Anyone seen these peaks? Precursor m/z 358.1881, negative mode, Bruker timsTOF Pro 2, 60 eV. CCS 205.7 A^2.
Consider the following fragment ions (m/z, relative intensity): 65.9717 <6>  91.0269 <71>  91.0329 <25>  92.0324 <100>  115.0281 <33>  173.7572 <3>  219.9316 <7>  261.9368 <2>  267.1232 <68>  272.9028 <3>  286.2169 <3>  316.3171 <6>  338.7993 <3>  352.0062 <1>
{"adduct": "[M-H]-", "formula": "C18H25N5O3", "smiles": "C(=O)(c1cc(C2CCCCC2)n[nH]1)N1CC(OC)CC1c1nnc(C)o1"}
